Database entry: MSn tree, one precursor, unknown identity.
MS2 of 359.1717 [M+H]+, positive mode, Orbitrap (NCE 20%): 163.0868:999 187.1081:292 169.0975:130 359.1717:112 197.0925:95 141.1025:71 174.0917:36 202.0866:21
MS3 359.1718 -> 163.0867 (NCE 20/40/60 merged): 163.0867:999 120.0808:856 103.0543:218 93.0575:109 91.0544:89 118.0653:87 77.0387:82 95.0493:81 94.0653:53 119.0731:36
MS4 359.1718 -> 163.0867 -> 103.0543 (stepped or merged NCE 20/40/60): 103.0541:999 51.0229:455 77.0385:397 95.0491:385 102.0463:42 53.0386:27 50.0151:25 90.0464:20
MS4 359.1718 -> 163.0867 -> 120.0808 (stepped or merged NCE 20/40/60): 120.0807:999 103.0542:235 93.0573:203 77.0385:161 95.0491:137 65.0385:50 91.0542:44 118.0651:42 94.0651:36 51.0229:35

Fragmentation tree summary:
C18H23N4O4+ -(C9H12N2O3)-> C9H11N2O+ -(CH4N2O)-> C8H7+
C18H23N4O4+ -(C9H12N2O3)-> C9H11N2O+ -(CHNO)-> C8H10N+
Which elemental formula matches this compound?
C18H22N4O4
Top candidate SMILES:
CCC1(CC)NC(=O)N(CC(=O)Nc2ccc3c(c2)C(=O)NCC3)C1=O
